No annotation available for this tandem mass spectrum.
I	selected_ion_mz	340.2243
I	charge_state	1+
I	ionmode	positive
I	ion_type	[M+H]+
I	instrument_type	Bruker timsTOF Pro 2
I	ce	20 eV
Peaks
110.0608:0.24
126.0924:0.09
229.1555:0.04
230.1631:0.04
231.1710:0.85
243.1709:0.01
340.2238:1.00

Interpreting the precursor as [M+H]+ gives M = 340.2243 - 1.0073, i.e. 339.2170 Da.
Accurate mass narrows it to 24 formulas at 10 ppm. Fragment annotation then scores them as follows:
C10H29N9O2S +1.6 ppm, 81%
C17H29N3O4 +3.6 ppm, 100%
C11H30N7O3P +6.6 ppm, 81%
C12H27F2N7O2 -7.1 ppm, 81%
With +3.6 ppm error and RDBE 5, C17H29N3O4 fits the fragments better than the alternatives.
Peak-by-peak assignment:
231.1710 C11H23N2O3+, loss of C6H7NO
229.1555 C11H21N2O3+, loss of C6H9NO
126.0924 C7H12NO+, loss of C10H18N2O3
110.0608 C6H8NO+, loss of C11H22N2O3
Assign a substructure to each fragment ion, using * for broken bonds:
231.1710 *N1CC(COCC(=O)N(C)C)OC(C)(C)C1
229.1555 *N1CC(COCC(=O)N(C)C)OC(C)(C)C1
110.0608 *Cc1c(C)noc1C
Answer: C17H29N3O4, Cc1noc(C)c1CN1CC(COCC(=O)N(C)C)OC(C)(C)C1
